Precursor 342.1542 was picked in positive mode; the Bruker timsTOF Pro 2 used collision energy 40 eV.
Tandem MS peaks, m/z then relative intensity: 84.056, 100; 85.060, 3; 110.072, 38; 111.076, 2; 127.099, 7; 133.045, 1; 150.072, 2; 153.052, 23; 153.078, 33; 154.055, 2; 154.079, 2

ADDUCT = [M+H]+
PRECURSOR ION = C15H19F3N5O+
FORMULA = C15H18F3N5O
SMILES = c1(CCNC(=O)NC(C)c2nncn2C)ccc(C(F)(F)F)cc1
